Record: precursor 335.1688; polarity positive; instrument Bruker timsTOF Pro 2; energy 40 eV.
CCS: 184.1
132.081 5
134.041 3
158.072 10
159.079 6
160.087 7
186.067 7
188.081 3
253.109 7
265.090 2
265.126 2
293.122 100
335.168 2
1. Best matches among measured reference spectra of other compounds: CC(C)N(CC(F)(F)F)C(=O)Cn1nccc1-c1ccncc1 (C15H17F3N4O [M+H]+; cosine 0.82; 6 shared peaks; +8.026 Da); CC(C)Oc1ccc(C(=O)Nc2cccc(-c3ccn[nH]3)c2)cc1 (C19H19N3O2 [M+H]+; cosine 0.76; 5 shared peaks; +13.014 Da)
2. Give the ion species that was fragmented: [M+H]+
3. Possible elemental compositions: C17H20F2N4O (+3.0 ppm), C9H24F2N6O3S (+5.0 ppm), C20H19FN4 (+6.4 ppm), C16H22N4O4 (-7.7 ppm); 36 CHNOPSFCl formulas within 10 ppm
4. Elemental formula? C17H20F2N4O
5. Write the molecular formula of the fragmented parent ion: C17H21F2N4O+
6. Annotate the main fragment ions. 293.122 C14H15F2N4O+; 253.109 C14H13N4O+; 186.067 C10H8N3O+; 160.087 C9H10N3+; 158.072 C9H8N3+
7. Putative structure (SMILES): CC(C)n1ncc2c(C(=O)N3CC(F)C(F)C3)cc(C3CC3)nc21
8. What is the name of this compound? (3R,4S)-1-[6-cyclopropyl-1-(propan-2-yl)-1H-pyrazolo[3,4-b]pyridine-4-carbonyl]-3,4-difluoropyrrolidine
